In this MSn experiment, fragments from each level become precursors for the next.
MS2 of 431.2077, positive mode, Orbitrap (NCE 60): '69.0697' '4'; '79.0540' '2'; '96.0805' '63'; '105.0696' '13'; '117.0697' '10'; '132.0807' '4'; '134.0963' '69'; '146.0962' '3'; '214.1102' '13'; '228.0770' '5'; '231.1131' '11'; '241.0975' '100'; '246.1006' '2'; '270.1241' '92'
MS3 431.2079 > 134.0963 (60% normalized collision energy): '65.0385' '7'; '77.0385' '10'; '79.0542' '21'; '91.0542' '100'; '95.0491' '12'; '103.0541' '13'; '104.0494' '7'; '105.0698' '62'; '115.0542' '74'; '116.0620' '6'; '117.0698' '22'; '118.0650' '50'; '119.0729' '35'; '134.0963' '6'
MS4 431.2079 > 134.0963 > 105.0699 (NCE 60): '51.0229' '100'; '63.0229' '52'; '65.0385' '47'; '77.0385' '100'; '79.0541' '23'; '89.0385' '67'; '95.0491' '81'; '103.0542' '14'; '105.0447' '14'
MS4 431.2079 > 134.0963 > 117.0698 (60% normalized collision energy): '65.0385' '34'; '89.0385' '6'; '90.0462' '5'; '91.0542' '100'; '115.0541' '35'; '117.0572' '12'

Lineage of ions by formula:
C25H27N4O3+ -(C16H15N3O3)-> C9H12N+ -(CH3N)-> C8H9+
C25H27N4O3+ -(C16H15N3O3)-> C9H12N+ -(H3N)-> C9H9+
{"adduct": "[M+H]+", "formula": "C25H26N4O3", "smiles": "O=C(NCC(=O)N1CCc2ccccc2C1)c1ccc2c(=O)n3c(nc2c1)CCCCC3"}
